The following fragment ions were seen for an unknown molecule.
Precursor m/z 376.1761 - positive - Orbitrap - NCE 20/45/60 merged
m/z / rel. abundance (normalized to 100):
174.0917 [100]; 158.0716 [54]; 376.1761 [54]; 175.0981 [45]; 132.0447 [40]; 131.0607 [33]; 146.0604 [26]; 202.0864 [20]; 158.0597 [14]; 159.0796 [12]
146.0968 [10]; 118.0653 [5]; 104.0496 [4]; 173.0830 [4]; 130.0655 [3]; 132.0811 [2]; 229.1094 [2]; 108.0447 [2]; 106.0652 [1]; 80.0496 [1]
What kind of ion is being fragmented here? [M+H]+
Neutral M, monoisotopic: 375.1695
Elemental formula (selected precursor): C21H22N5O2+
Which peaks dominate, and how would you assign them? 175.0981 C9H11N4+, 174.0917 C11H12NO+, 158.0716 C9H8N3+, 132.0447 C8H6NO+, 131.0607 C8H7N2+
Formula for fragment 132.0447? C8H6NO+
Fragment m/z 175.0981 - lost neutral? C12H11NO2
Deduce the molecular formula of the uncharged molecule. C21H21N5O2
Calculate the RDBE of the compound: 14
Contained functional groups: amide, lactam, benzene ring, pyridine, imidazole
Structure, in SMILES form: O=C(CCC1Cc2ccccc2NC1=O)NCc1ccc(-n2ccnc2)nc1
